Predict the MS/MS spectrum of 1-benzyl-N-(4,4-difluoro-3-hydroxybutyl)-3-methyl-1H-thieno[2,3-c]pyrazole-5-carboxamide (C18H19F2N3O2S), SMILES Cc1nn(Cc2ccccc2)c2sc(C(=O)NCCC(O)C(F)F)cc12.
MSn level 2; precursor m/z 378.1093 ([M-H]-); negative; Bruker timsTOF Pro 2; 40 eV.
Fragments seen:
93.016:715[C3H3F2O-] 94.985:36 105.017:60[C4H3F2O-] 136.010:999[C6H4N2S-] 227.065:859 229.031:37 320.086:41[C18H14N3OS-]
